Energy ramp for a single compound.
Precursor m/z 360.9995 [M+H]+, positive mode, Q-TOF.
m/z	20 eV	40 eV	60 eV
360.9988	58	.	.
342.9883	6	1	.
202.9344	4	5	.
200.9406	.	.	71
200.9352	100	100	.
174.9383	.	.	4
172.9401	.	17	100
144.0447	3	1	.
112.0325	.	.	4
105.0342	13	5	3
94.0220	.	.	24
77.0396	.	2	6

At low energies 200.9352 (C7H3BrFO+) dominates the spectrum; 172.9401 (C6H3BrF+) does so at high energies.
FRAGMENTS	200.9352 C7H3BrFO+; 172.9401 C6H3BrF+; 94.0220 C6H3F+
FORMULA	C16H10BrFN2O2
SMILES	O=C(Nc1cc(-c2ccccc2)on1)c1cc(F)ccc1Br
NAME	2-bromo-5-fluoro-N-(5-phenyl-1,2-oxazol-3-yl)benzamide
